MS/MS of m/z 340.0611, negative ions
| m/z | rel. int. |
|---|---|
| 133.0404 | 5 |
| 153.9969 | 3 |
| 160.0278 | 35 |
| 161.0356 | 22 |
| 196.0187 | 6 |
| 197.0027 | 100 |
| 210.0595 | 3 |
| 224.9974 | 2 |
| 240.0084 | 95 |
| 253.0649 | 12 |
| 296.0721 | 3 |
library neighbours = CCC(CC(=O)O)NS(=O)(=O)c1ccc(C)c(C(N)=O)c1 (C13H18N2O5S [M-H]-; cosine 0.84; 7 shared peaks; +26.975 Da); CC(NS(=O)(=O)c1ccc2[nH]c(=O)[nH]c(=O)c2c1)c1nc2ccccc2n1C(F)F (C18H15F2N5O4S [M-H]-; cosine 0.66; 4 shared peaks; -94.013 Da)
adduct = [M-H]-
candidate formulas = C13H15N3O6S (+0.6 ppm), C14H11N7O2S (-3.3 ppm), C9H17ClFN7S2 (+7.1 ppm); 96 CHNOPSFCl formulas within 10 ppm
formula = C13H15N3O6S
fragments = 296.0721 C12H14N3O4S-, 240.0084 C8H6N3O4S-, 197.0027 C7H5N2O3S-, 196.0187 C7H6N3O2S-, 161.0356 C8H5N2O2-, 133.0404 C7H5N2O-
name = 4-(2,4-dioxo-1,2,3,4-tetrahydroquinazoline-6-sulfonamido)-3-methylbutanoic acid
smiles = CC(CNS(=O)(=O)c1ccc2[nH]c(=O)[nH]c(=O)c2c1)CC(=O)O
instrument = Bruker timsTOF Pro 2
collision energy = 40 eV
ccs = 169.9
